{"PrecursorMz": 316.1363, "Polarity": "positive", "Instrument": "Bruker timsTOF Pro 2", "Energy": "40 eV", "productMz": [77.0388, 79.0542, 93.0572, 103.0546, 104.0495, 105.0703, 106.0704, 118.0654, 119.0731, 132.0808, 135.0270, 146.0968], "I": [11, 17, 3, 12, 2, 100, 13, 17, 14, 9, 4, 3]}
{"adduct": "[M+H-H2O]+", "precursor_ion": "C18H22NO2S+", "fragments": "146.0968 C10H12N+; 132.0808 C9H10N+; 119.0731 C8H9N+; 118.0654 C8H8N+; 105.0703 C8H9+; 103.0546 C8H7+; 79.0542 C6H7+; 77.0388 C6H5+", "formula": "C18H23NO3S", "groups": "alcohol, aniline nitrogen, sulfonamide, benzene ring", "smiles": "CCC(O)CN(c1ccccc1)S(=O)(=O)c1cc(C)ccc1C"}
